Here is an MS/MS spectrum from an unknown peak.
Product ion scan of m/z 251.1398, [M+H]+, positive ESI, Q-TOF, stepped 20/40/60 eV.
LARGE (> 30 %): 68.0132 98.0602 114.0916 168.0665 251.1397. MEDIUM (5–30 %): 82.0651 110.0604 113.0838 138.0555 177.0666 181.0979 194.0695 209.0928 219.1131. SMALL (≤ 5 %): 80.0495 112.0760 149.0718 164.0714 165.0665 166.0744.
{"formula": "C13H18N2O3", "smiles": "CCN(C)CC(=O)Nc1ccc2c(c1)OCCO2"}
